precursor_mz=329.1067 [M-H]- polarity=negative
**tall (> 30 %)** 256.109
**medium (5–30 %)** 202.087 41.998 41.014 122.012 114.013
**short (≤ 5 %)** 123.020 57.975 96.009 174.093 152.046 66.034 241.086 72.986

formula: C16H18N4O2S
fragments: 202.087 C12H12NO2-; 123.020 C5H3N2O2-; 114.013 C3H4N3S-; 96.009 C4H2NO2-; 41.998 CNO-
diagnostic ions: 41.998 = cyanate
smiles: C(=O)(Nc1nnc(C)s1)C1CC(=O)N(C(C)c2ccccc2)C1
instrument: Orbitrap ID-X
collision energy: NCE 60
